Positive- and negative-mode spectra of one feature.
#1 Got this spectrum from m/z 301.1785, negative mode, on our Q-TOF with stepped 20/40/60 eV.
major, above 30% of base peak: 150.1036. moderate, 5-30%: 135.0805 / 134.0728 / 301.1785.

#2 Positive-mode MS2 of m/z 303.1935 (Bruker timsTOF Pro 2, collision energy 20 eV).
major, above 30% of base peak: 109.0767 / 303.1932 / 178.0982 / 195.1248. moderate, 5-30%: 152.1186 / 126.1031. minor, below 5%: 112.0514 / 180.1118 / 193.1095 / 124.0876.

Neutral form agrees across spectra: 302.1858 from 301.1785 as [M-H]-; 302.1862 from 303.1935 as [M+H]+.
formula	C15H22N6O
fragments	from the [M+H]+ precursor, 195.1248 C9H15N4O+; 178.0982 C9H12N3O+; 152.1186 C8H14N3+; 126.1031 C6H12N3+; 109.0767 C6H9N2+
smiles	CC(NC(=O)Nc1cnc(C(C)(C)C)nc1)c1cnn(C)c1
